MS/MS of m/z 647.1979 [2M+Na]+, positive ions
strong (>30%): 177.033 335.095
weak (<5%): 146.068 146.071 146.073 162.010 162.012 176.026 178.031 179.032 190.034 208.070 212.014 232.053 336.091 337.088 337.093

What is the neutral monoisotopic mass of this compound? 312.1045
Assigned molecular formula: C16H16N4OS
How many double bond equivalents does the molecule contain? 11
Structure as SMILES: Cc1nnc(SCc2ncc(-c3ccccc3)o2)n1C1CC1
Which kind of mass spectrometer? Bruker timsTOF Pro 2
Collision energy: 60 eV
Collision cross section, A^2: 256.6
